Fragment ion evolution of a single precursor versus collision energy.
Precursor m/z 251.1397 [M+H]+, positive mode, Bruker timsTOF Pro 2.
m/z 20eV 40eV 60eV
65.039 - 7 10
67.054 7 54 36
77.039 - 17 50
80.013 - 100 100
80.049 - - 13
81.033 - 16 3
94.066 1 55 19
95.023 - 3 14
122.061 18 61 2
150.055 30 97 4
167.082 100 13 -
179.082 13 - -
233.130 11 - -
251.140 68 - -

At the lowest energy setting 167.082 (C8H11N2O2+) is the base peak; at the highest, 80.013 (C4H2NO+) is.
formula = C13H18N2O3
smiles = O=C(NC1CC(CO)C1)c1onc2c1CCCC2
